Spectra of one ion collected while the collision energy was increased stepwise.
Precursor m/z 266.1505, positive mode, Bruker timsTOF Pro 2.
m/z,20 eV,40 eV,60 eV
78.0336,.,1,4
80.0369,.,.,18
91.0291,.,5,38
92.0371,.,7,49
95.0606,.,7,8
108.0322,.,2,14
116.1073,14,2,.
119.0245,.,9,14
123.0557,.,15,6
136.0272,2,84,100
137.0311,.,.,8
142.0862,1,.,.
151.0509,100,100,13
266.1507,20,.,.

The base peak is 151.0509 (C7H7N2O2+) when the collision energy is low and 136.0272 (C6H4N2O2+) when it is high.
Question: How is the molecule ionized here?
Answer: [M+H]+
Question: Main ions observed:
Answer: 151.0509 C7H7N2O2+, 136.0272 C6H4N2O2+, 123.0557 C6H7N2O+, 119.0245 C6H3N2O+, 116.1073 C6H14NO+, 108.0322 C5H4N2O+, 92.0371 C5H4N2+, 91.0291 C5H3N2+
Question: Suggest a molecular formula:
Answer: C13H19N3O3
Question: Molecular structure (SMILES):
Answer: CCC1CN(C(=O)Nc2cccnc2OC)CCO1
